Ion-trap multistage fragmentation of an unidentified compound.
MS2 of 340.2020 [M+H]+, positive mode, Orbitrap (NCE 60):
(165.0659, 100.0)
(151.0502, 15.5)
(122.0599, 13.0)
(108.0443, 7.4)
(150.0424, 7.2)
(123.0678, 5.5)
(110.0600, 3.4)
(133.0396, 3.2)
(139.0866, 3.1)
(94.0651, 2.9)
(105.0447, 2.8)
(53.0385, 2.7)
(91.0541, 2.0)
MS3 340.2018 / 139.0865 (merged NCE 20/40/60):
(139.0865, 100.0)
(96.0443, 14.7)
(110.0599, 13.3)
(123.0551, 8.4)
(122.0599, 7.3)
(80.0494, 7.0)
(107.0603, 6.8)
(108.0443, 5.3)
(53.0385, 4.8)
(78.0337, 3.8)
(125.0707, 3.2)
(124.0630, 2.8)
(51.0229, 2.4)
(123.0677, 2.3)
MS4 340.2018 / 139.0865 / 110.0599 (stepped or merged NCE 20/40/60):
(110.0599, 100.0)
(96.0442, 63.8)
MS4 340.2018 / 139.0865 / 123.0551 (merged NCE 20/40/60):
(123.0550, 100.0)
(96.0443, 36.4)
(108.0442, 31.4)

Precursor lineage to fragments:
C20H26N3O2+, minus C13H15NO gives C7H11N2O+, minus CH3N gives C6H8NO+
C20H26N3O2+, minus C13H15NO gives C7H11N2O+, minus CH4 gives C6H7N2O+
Question: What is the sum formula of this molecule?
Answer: C20H25N3O2
Question: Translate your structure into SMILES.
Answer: COc1ccc(CNC(=O)NC2CCC(c3ccccc3)CC2)cn1
